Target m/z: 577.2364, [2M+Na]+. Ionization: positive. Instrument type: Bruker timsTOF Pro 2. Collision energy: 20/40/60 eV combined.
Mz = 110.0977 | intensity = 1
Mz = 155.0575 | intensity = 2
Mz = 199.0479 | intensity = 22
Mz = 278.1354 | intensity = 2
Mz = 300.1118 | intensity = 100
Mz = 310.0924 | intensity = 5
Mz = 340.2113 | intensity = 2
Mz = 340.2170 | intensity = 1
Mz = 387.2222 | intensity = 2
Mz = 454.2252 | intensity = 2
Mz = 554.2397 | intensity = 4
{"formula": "C14H16FN3O2", "precursor_ion": "C28H32F2N6NaO4+", "fragments": "300.1118 C14H16FN3NaO2+", "smiles": "Cc1ccn2cc(C(=O)N3CC(F)CC3CO)nc2c1"}
